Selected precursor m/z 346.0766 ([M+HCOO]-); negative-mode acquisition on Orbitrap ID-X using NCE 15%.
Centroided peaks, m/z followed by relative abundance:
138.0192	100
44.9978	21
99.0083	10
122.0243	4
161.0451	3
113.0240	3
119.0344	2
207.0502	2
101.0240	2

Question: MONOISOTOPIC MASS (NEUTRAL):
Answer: 301.0798
Question: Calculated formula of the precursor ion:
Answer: C13H16NO10-
Question: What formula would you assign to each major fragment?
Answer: 161.0451 C6H9O5-; 138.0192 C6H4NO3-; 122.0243 C6H4NO2-; 99.0083 C4H3O3-; 44.9978 CHO2-
Question: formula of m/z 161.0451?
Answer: C6H9O5-
Question: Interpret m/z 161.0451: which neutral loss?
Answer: C7H7NO5
Question: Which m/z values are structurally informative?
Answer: 113.0240 = hexuronic-acid or hexose ring fragment
Question: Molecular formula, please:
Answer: C12H15NO8
Question: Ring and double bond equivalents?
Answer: 6
Question: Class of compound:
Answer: Organic oxygen compounds > Organooxygen compounds > Carbohydrates and carbohydrate conjugates
Question: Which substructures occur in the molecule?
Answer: alcohol, nitro, glycoside, benzene ring
Question: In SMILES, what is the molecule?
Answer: O=[N+]([O-])c1ccccc1OC1OC(CO)C(O)C(O)C1O
